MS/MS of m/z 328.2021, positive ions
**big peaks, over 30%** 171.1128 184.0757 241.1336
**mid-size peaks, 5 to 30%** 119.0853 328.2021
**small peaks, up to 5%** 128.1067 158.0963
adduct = [M+H]+
formula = C19H25N3O2
fragments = 241.1336 C15H17N2O+; 184.0757 C12H10NO+; 171.1128 C8H15N2O2+
rdbe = 9
name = 1-METHYL-N-[3-(MORPHOLIN-4-YL)PROPYL]-4-PHENYL-1H-PYRROLE-2-CARBOXAMIDE
smiles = Cn1cc(-c2ccccc2)cc1C(=O)NCCCN1CCOCC1
instrument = Orbitrap ID-X
collision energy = NCE 30%
